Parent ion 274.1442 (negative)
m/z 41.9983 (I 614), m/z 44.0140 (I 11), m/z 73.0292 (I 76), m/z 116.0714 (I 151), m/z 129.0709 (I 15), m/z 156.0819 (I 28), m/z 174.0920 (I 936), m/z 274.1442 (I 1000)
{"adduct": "[M-H]-", "formula": "C16H21NO3", "precursor_ion": "C16H20NO3-", "fragments": "174.0920 C11H12NO-; 116.0714 C5H10NO2-; 73.0292 C3H5O2-; 41.9983 CNO-", "diagnostic_ions": "41.9983 = cyanate", "smiles": "CC(NC(=O)C1CCc2ccccc2C1)C(C)C(=O)O", "instrument": "Orbitrap ID-X, MSn scans merged into one pseudo-MS2", "collision_energy": "NCE 20/30/40/60 merged"}
